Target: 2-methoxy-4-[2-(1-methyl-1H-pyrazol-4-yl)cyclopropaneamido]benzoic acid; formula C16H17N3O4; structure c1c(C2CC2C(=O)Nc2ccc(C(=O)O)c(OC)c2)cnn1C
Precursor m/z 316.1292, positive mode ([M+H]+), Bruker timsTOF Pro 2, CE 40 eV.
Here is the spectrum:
'150.0554': 100 <C8H8NO2+>
'121.0765': 30 <C7H9N2+>
'149.0714': 26 <C8H9N2O+>
'94.0658': 11 <C6H8N+>
'151.0531': 11
'122.0683': 7
'80.0501': 5 <C5H6N+>
'108.0448': 5 <C6H6NO+>
'107.0371': 4 <C6H5NO+>
'92.0503': 4 <C6H6N+>
'135.0318': 4 <C7H5NO2+>
'134.0481': 3 <C7H6N2O+>
